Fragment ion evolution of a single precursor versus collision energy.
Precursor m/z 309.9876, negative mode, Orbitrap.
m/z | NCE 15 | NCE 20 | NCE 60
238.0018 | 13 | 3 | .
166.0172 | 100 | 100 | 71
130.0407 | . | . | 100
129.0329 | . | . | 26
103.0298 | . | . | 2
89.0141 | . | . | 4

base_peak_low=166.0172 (C7H5ClN3-); base_peak_high=130.0407 (C7H4N3-)
1. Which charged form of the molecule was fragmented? [M-H]-
2. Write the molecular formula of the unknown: C11H6ClN3O6
3. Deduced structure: N(C(=O)C(=O)O)c1cc(C#N)cc(NC(=O)C(=O)O)c1Cl
4. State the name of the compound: Lodoxamide
